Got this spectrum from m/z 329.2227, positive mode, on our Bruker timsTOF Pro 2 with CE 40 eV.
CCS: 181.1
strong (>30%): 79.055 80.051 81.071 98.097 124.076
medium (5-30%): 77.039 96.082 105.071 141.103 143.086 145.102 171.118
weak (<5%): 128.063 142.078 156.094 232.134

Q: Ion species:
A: [M+H]+
Q: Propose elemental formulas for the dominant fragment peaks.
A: 124.076 C7H10NO+, 98.097 C6H12N+, 81.071 C6H9+, 80.051 C5H6N+, 79.055 C6H7+
Q: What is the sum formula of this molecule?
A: C20H28N2O2
Q: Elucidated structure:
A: Cc1ccc(C2(CNC(=O)N3CC4CCC3C4)CCOCC2)cc1
